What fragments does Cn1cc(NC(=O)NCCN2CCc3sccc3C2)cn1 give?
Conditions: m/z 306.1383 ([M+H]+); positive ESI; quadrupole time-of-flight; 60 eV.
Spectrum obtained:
81.0450 8 C4H5N2+
96.0563 100 C4H6N3+
98.0716 12 C4H8N3+
99.0558 16 C4H7N2O+
123.0272 9 C7H7S+
124.0514 48 C5H6N3O+
124.0878 5 C6H10N3+
167.0939 92 C7H11N4O+
Ion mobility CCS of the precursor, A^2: 176.2
